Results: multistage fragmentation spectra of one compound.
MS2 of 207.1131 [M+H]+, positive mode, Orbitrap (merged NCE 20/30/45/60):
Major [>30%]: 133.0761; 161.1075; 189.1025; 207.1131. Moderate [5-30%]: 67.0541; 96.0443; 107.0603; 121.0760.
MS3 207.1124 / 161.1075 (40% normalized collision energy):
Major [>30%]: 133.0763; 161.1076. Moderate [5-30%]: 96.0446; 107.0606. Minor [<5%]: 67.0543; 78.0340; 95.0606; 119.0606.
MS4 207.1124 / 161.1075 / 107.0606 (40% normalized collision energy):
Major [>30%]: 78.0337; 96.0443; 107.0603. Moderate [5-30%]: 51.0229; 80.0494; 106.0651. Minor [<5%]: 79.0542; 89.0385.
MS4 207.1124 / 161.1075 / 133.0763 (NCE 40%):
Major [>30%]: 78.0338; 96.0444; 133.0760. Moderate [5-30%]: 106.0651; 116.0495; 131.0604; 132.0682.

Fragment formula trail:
C11H15N2O2+, minus CH2O2 gives C10H13N2+, minus C4H6 gives C6H7N2+
C11H15N2O2+, minus CH2O2 gives C10H13N2+, minus C2H4 gives C8H9N2+
Molecular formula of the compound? C11H14N2O2
Please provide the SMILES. N1(c2ccccn2)CCCC(C(=O)O)C1
